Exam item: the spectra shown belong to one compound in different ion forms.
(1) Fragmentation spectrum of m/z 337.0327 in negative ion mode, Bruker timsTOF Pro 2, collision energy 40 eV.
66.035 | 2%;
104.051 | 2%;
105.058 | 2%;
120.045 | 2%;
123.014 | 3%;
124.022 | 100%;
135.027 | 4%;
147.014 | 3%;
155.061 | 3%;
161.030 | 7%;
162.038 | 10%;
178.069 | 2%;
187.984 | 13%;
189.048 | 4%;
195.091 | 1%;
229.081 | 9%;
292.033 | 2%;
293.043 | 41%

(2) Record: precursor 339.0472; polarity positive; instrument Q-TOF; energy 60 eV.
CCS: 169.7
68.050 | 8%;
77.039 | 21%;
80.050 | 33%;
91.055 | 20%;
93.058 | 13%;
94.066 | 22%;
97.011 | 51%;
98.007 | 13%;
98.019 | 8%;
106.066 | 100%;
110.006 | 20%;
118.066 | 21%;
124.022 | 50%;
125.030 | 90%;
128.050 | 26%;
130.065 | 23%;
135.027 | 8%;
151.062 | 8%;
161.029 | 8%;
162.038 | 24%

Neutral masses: 338.0400 from 337.0327 as [M-H]-, 338.0399 from 339.0472 as [M+H]+.
Question: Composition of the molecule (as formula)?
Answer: C14H14N2O4S2
Question: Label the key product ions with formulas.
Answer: from the [M-H]- precursor, 293.043 C13H13N2O2S2-, 187.984 C6H6NO2S2-, 124.022 C6H6NS-
Question: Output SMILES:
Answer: O=C(O)Cc1cccc(NS(=O)(=O)c2cnc(C3CC3)s2)c1
